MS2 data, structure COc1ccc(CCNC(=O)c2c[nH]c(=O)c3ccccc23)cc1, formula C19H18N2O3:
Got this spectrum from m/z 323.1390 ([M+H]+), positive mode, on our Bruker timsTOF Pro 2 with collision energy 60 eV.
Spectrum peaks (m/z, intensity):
77.039 (63), 79.055 (49), 89.039 (100), 91.055 (29), 103.055 (59), 105.070 (60), 116.050 (20), 120.058 (24), 135.081 (23), 144.045 (44), 145.053 (61), 172.040 (36)
CCS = 176.8
